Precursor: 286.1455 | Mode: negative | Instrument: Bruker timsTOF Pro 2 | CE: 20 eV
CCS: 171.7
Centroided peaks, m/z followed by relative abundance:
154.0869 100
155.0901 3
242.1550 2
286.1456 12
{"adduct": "[M-H]-", "neutral_mass": "287.1521", "formula": "C17H21NO3", "fragments": "154.0869 C8H12NO2-", "smiles": "Cc1ccccc1CC(=O)N1CC2(CCCC2)C1C(=O)O"}
